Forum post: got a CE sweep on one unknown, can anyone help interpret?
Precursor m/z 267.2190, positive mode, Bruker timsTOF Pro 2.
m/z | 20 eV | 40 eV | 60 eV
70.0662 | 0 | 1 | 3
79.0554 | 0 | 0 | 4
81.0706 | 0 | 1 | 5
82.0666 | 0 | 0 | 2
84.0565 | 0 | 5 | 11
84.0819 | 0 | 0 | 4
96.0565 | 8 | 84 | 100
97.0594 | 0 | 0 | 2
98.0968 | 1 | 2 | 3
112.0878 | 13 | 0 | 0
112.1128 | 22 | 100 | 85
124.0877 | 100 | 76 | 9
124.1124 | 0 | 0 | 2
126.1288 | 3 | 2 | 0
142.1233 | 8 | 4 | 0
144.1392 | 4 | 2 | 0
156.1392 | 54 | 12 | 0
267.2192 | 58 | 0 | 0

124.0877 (C6H10N3+) dominates at low energy and 96.0565 (C4H6N3+) at high energy.
{"adduct": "[M+H]+", "formula": "C14H26N4O", "smiles": "CCn1nnc(C)c1CN1C(C)CCCC1CCO"}
